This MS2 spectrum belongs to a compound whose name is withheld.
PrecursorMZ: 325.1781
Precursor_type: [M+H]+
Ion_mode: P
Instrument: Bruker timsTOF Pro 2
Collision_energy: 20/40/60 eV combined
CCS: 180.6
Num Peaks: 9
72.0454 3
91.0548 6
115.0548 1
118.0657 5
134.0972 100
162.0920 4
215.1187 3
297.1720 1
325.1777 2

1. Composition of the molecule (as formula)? C17H20N6O
2. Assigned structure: Cc1cnn(Cc2cn(C(C(=O)N(C)C)c3ccccc3)nn2)c1
